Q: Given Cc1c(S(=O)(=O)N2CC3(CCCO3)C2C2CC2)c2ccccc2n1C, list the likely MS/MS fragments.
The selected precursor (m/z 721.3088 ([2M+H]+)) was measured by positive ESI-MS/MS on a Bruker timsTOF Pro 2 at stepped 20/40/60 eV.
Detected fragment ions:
Masse 125.097 Int. 29 | Masse 137.096 Int. 100 | Masse 144.082 Int. 14 | Masse 160.076 Int. 26 | Masse 208.040 Int. 13 | Masse 208.043 Int. 34
